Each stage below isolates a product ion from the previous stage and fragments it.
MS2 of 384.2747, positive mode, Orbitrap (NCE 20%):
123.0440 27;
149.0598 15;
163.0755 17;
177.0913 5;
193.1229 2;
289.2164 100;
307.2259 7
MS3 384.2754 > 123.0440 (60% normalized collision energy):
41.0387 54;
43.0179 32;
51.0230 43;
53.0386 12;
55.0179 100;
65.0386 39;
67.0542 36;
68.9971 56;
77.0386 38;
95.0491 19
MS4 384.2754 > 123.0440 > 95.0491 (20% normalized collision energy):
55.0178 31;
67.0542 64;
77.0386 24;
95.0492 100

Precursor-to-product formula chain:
C21H38NO5+ -(C14H31NO3)-> C7H7O2+ -(CO)-> C6H7O+
In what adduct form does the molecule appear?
[M+NH4]+
Formula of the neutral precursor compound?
C21H34O5
Which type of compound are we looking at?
Lipids and lipid-like molecules > Fatty Acyls > Fatty alcohols
Canonical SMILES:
C(c1cc(O)cc(O)c1)C(CCCCCCCCCC(C)O)OC(C)=O
What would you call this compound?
[(2R,12S)-1-(3,5-dihydroxyphenyl)-12-hydroxytridecan-2-yl] acetate
